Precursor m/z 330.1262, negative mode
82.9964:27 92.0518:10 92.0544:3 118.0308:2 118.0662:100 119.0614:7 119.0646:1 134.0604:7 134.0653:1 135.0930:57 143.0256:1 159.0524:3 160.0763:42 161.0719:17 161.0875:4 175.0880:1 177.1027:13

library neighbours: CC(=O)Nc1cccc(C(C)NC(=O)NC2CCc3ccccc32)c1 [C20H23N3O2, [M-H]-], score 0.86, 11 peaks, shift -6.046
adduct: [M-H]-
candidate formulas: C14H23Cl2N5 (+1.3 ppm), C17H21N3O2S (-6.0 ppm), C12H24F3N3S2 (-8.8 ppm), C11H27Cl2N5S (-8.9 ppm); 54 CHNOPSFCl formulas within 10 ppm
formula: C17H21N3O2S
precursor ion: C17H20N3O2S-
smiles: CC(=O)Nc1cccc(C(C)NC(=O)NC(C)c2cccs2)c1
instrument: Bruker timsTOF Pro 2
collision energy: 60 eV
ccs: 178.0
